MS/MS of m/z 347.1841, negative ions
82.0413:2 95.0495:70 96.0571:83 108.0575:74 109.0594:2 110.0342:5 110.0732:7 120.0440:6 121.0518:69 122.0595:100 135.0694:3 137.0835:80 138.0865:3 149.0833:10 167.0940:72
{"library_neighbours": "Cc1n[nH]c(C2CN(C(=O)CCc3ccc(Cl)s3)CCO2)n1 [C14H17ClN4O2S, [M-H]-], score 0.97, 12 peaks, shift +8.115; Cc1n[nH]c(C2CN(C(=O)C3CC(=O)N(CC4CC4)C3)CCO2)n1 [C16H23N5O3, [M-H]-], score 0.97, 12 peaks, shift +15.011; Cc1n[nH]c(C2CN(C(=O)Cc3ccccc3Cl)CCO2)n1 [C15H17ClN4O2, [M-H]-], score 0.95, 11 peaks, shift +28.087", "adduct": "[M-H]-", "neutral_mass": "348.1910", "candidate_formulas": "C16H24N6O3 (+1.1 ppm), C21H26F2O2 (+3.7 ppm), C18H30F2O2S (-6.0 ppm); 36 CHNOPSFCl formulas within 10 ppm", "formula": "C16H24N6O3", "fragments": "167.0940 C7H11N4O-, 137.0835 C6H9N4-, 122.0595 C7H8NO-, 108.0575 C5H6N3-, 96.0571 C4H6N3-", "smiles": "C(C)(C)c1noc(CCCC(=O)N2CCOC(c3nc(C)n[nH]3)C2)n1", "instrument": "Bruker timsTOF Pro 2", "collision_energy": "60 eV", "ccs": "188.8"}
